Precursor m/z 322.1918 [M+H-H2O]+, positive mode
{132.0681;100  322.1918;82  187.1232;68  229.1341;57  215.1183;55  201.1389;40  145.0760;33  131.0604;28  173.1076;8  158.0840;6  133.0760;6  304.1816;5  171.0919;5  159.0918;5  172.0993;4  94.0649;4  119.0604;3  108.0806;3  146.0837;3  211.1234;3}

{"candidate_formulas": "C13H25N9S (-0.8 ppm), C11H27FN7O2P (+0.9 ppm), C20H25N3O2 (+1.2 ppm), C15H28F3N3S (-1.5 ppm), C10H26FN9OS (-4.2 ppm); 14 CHNOPSFCl formulas within 5 ppm", "formula": "C20H25N3O2", "fragments": "229.1341 C14H17N2O+; 215.1183 C13H15N2O+; 201.1389 C13H17N2+; 187.1232 C12H15N2+; 132.0681 C8H8N2+", "instrument": "Orbitrap ID-X", "collision_energy": "merged NCE 20/45/60"}
